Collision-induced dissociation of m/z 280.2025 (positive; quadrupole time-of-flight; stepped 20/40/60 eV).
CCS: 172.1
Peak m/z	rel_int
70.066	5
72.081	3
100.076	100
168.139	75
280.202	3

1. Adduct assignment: [M+H]+
2. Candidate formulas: C15H25N3O2 (+2.0 ppm), C12H26FN3O3 (-2.1 ppm), C13H30NO3P (-4.0 ppm), C14H30ClNO2 (-4.6 ppm), C10H26ClN7 (+5.0 ppm); 7 CHNOPSFCl formulas within 10 ppm
3. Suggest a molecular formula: C15H25N3O2
4. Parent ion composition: C15H26N3O2+
5. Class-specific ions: 100.076 = methylene-morpholinium
6. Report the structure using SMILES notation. CC(C)c1nnc(CN2CCOCC2CC2CCC2)o1
